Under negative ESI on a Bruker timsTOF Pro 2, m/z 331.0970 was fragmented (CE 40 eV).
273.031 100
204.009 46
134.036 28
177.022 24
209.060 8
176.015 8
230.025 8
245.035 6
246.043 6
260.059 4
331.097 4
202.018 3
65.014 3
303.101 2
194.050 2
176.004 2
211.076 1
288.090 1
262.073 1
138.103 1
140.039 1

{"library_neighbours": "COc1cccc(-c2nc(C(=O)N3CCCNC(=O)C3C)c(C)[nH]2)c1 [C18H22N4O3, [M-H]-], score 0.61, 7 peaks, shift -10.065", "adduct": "[M-H]-", "candidate_formulas": "C16H17ClN4O2 (+0.8 ppm), C12H15F3N6S (+3.5 ppm), C14H22ClN2O3P (-4.2 ppm), C12H13ClN10 (+8.9 ppm); 81 CHNOPSFCl formulas within 10 ppm", "formula": "C16H17ClN4O2", "fragments": "273.031 C13H8ClN3O2-, 260.059 C13H11ClN3O-, 246.043 C12H9ClN3O-, 177.022 C9H6ClN2-, 134.036 C6H4N3O-", "smiles": "CC1C(=O)NCCCN1C(=O)c1cc(-c2ccc(Cl)cc2)n[nH]1", "name": "4-[3-(4-chlorophenyl)-1H-pyrazole-5-carbonyl]-3-methyl-1,4-diazepan-2-one"}
